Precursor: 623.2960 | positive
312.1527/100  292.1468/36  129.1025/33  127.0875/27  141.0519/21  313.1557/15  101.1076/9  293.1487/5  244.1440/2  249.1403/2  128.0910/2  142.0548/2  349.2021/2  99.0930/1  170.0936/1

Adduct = [2M+H]+
Formula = C15H19F2N3O2
Fragments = 129.1025 C6H13N2O+, 127.0875 C6H11N2O+, 101.1076 C5H13N2+
Groups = lactam; urea; benzene ring; piperazine
Smiles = CC1CN(C(=O)NCc2ccc(C(F)F)cc2)CC(=O)N1C
Instrument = Bruker timsTOF Pro 2
Collision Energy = stepped 20/40/60 eV
Ccs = 230.8
